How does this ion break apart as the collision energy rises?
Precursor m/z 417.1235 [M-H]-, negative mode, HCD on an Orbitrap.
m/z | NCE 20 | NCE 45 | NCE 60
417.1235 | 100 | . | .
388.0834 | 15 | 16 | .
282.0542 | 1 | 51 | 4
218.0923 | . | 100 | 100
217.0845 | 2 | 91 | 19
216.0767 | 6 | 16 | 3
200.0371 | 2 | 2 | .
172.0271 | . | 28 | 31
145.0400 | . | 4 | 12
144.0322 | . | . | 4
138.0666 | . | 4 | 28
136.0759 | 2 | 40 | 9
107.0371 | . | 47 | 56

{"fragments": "388.0834 C17H16N4O5S-; 282.0542 C11H12N3O4S-; 138.0666 C6H8N3O-", "formula": "C19H22N4O5S", "smiles": "CCOc1ccc(NS(=O)(=O)c2cc(-c3[nH]ncc3C(=O)N(C)C)oc2C)cc1", "name": "5-{4-[(4-ETHOXYPHENYL)SULFAMOYL]-5-METHYLFURAN-2-YL}-N,N-DIMETHYL-1H-PYRAZOLE-4-CARBOXAMIDE"}
